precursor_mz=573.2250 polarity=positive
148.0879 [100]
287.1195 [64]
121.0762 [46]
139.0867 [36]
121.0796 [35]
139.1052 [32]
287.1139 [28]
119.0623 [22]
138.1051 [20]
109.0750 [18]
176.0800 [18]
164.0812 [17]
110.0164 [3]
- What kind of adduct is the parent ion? [2M+H]+
- Elemental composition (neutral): C11H18N4O3S
- What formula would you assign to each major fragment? 148.0879 C8H10N3+; 121.0762 C7H9N2+; 109.0750 C6H9N2+
- Structure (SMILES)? CCS(=O)(=O)NCC(=O)N1CCCC1c1ccn[nH]1
- Which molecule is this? N-{2-oxo-2-[2-(1H-pyrazol-5-yl)pyrrolidin-1-yl]ethyl}ethane-1-sulfonamide
- Instrument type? Bruker timsTOF Pro 2
- Collision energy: 60 eV
- Collision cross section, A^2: 216.4
